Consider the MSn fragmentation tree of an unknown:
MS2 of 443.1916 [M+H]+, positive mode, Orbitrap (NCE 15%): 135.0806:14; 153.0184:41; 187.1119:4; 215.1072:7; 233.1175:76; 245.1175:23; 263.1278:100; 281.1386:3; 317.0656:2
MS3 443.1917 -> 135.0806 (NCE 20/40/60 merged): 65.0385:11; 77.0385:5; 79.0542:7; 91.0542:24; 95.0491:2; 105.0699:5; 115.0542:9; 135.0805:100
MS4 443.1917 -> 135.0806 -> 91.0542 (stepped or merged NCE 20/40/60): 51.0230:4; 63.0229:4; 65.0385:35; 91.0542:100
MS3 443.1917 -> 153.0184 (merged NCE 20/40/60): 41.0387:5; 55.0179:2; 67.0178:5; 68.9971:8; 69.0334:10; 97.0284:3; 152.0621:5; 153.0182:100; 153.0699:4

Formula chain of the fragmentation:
C21H31O10+ -(C12H20O9)-> C9H11O+ -(C2H4O)-> C7H7+
formula	C21H30O10
np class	Terpenoids; Apocarotenoids; Apocarotenoids(ε-)
smiles	CC(C=CC1(O)C(C)=CC(=O)CC1(C)COC1OC(CO)C(O)C(O)C1O)=CC(=O)O
